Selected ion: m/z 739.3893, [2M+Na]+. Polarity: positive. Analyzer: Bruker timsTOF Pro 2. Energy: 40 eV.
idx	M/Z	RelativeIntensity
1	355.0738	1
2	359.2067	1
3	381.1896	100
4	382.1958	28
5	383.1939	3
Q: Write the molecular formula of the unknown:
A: C19H26N4O3
Q: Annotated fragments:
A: 381.1896 C19H26N4NaO3+
